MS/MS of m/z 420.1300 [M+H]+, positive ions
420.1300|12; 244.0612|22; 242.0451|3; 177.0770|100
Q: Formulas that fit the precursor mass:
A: C16H20F3N5O3S (-2.8 ppm), C14H28ClFN3O4PS (+3.9 ppm), C17H24F2N3O3PS (-4.0 ppm); 92 CHNOPSFCl formulas within 5 ppm
Q: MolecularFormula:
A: C16H20F3N5O3S
Q: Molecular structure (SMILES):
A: Cn1cc(-c2cnc(OC3CCN(S(=O)(=O)CCC(F)(F)F)CC3)nc2)cn1
Q: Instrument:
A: Orbitrap ID-X
Q: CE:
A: 15% (normalized)
